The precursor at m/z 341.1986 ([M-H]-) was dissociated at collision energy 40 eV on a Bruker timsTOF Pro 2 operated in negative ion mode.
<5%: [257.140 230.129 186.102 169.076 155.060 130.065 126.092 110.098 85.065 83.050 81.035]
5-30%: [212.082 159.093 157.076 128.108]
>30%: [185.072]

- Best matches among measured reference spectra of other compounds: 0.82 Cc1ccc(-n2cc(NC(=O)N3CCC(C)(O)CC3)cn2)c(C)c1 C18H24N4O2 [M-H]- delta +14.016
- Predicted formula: C19H26N4O2
- Structural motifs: alcohol; urea; benzene ring; pyrazole
- Can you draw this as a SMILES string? Cc1ccc(-n2cc(NC(=O)N(C)CC3(O)CCCC3)cn2)c(C)c1
